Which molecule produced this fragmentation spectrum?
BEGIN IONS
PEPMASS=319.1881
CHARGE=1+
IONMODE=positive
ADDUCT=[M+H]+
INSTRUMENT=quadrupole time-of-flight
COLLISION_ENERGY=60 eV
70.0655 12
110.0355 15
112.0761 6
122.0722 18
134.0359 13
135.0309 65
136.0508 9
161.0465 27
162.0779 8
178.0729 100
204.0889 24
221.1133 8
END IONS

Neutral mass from [M+H]+: 319.1881 - 1.0073 = 318.1808 Da.
Entry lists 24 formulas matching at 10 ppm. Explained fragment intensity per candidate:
C15H22N6O2 +1.3 ppm, 100%
C10H23ClN10 +3.9 ppm, 95%
C13H21F3N6 +8.9 ppm, 93%
The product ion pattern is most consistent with C15H22N6O2 (mass error +1.3 ppm, RDBE 8).
Fragment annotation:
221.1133 C9H13N6O+, loss of C6H10O
204.0889 C9H10N5O+, loss of C6H13NO
178.0729 C7H8N5O+, loss of C8H15NO
162.0779 C7H8N5+, loss of C8H15NO2
161.0465 C7H5N4O+, loss of C8H18N2O
135.0309 C5H3N4O+, loss of C10H20N2O
70.0655 C4H8N+, loss of C11H15N5O2
Which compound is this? 6-(4-acetylpiperazin-1-yl)-1-tert-butyl-1H,4H,5H-pyrazolo[3,4-d]pyrimidin-4-one, C15H22N6O2, SMILES [nH]1c(N2CCN(C(C)=O)CC2)nc2c(cnn2C(C)(C)C)c1=O.
